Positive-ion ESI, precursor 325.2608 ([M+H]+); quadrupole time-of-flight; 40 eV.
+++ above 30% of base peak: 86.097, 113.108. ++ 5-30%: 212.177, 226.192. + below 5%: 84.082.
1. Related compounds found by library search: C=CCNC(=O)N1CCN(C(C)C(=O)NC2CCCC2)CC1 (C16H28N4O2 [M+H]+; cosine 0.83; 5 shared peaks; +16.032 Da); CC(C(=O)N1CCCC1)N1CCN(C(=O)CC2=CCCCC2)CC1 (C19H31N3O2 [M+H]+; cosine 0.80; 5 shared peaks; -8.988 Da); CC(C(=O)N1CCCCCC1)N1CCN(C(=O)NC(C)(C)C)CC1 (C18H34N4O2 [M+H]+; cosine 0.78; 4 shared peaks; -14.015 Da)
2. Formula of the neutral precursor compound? C17H32N4O2
3. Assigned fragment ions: 226.192 C12H24N3O+, 212.177 C11H22N3O+, 113.108 C6H13N2+, 86.097 C5H12N+
4. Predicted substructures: amide; primary amine; tertiary amine; piperazine; pyrrolidine
5. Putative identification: (2S)-2-amino-3,3-dimethyl-1-{4-[1-oxo-1-(pyrrolidin-1-yl)propan-2-yl]piperazin-1-yl}butan-1-one
6. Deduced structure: CC(C(=O)N1CCCC1)N1CCN(C(=O)C(N)C(C)(C)C)CC1
